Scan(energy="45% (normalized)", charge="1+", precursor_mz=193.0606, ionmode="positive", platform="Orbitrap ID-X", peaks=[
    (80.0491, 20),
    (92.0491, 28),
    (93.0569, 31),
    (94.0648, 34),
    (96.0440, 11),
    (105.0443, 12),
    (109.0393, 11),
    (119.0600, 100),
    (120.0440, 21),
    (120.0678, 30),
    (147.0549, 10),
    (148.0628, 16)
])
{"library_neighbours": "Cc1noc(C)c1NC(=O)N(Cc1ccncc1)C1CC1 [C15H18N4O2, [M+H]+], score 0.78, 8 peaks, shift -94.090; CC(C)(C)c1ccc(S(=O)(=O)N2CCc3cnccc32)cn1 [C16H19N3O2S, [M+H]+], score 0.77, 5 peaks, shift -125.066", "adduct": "[M+H]+", "formula": "C9H8N2O3", "fragments": "148.0628 C8H8N2O+, 147.0549 C8H7N2O+, 120.0678 C7H8N2+, 119.0600 C7H7N2+, 105.0443 C6H5N2+", "smiles": "Cn1cc(-c2ccc(C(=O)O)o2)cn1", "name": "5-(1-Methyl-1H-pyrazol-4-yl)furan-2-carboxylic acid"}
